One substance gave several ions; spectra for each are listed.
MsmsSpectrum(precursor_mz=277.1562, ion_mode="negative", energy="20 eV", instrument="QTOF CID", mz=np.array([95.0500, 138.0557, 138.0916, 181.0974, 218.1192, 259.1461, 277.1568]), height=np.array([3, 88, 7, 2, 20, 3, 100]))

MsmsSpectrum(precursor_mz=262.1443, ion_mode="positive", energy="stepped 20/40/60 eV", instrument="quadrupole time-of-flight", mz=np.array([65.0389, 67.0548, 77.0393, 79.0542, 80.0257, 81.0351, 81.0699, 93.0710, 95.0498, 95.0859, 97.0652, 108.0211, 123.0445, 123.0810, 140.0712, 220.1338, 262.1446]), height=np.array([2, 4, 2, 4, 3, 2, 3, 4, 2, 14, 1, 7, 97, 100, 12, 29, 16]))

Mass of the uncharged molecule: 278.1635 from 277.1562 as [M-H]-; 278.1636 from 262.1443 as [M+H-NH3]+.
FORMULA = C15H22N2O3
FRAGMENTS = from the [M-H]- precursor, 259.1461 C15H19N2O2-, 218.1192 C13H16NO2-, 138.0916 C8H12NO-, 138.0557 C7H8NO2-
SMILES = CCc1occc1C(=O)NC1(CC(N)=O)CCCCC1
